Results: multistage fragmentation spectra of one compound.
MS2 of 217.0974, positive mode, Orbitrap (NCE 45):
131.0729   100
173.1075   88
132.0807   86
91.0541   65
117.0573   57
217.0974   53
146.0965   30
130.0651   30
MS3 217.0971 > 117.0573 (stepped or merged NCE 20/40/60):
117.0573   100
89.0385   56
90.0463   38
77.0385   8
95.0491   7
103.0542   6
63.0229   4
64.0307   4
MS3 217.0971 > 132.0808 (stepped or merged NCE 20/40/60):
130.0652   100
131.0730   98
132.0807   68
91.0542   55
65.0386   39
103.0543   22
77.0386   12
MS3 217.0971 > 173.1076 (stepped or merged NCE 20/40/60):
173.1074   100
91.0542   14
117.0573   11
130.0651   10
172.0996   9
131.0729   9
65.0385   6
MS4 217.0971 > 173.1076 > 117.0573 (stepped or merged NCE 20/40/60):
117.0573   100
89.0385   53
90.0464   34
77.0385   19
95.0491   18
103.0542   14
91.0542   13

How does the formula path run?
C12H13N2O2+ -(CO2)-> C11H13N2+
Q: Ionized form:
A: [M+H]+
Q: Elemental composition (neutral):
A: C12H12N2O2
Q: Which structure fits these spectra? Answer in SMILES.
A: Cc1cccc(-n2ncc(C(=O)O)c2C)c1
